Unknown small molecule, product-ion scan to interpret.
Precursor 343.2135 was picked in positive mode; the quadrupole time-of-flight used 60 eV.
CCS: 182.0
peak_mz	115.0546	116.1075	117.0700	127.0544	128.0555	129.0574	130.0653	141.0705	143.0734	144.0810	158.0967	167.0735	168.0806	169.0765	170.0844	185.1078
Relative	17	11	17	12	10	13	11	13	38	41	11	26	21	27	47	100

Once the [M+H]+ adduct is accounted for, M = 343.2135 - 1.0073 = 342.2062 Da.
35 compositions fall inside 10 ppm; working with C19H26N4O2 (+1.9 ppm; RDBE 9).
So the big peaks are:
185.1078 C12H13N2+, loss of C7H14N2O2
170.0844 C11H10N2+, loss of C8H17N2O2
169.0765 C11H9N2+, loss of C8H18N2O2
168.0806 C12H10N+, loss of C7H17N3O2
167.0735 C12H9N+, loss of C7H18N3O2
116.1075 C6H14NO+, loss of C13H13N3O
Output: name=N-{[2-(3,5-dimethyl-1H-pyrazol-1-yl)phenyl]methyl}-3-(hydroxymethyl)piperidine-1-carboxamide; formula=C19H26N4O2; smiles=Cc1cc(C)n(-c2ccccc2CNC(=O)N2CCCC(CO)C2)n1
Configuration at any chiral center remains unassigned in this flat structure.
